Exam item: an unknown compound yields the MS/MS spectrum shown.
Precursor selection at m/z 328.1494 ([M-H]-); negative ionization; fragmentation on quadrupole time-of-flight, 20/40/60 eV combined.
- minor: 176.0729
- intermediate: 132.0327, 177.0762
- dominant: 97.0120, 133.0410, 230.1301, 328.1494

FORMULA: C18H23N3OS
GROUPS: amide; tertiary amine; aniline nitrogen; benzene ring; piperidine; thiophene
SMILES: Cc1ccc(C(=O)Nc2ccccc2NC2CCN(C)CC2)s1
